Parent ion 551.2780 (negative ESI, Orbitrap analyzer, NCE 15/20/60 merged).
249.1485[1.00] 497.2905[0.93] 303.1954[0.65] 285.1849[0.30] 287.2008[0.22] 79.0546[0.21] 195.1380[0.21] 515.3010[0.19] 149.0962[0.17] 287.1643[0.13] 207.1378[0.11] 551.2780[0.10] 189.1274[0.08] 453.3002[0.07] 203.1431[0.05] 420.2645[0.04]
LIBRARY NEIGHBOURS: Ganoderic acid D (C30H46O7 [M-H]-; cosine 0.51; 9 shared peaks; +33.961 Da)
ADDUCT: [M+Cl]-
FORMULA: C30H44O7
PRECURSOR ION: C30H44ClO7-
FRAGMENTS: 497.2905 C30H41O6-, 303.1954 C19H27O3-, 249.1485 C15H21O3-
CLASS: Prenol lipids
GROUPS: carboxylic acid, ketone, alcohol, steroid-type tetracycle
SMILES: CC(CC(=O)CC(C)C1CC(=O)C2(C)C3=C(C(=O)CC12C)C1(C)CCC(O)C(C)(C)C1CC3O)C(=O)O
NAME: Ganoderic acid B
MAIN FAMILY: Ganodermataceae
